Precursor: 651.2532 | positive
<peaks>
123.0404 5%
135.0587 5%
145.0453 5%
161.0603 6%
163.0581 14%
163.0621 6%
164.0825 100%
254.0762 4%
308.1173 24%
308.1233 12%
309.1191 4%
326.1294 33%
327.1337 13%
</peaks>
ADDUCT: [2M+H]+
FORMULA: C18H16FN3O2
SMILES: O=C(Nc1cc2n(n1)CCCC2)c1occc1-c1ccc(F)cc1
INSTRUMENT: Bruker timsTOF Pro 2
COLLISION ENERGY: 60 eV
CCS: 241.8
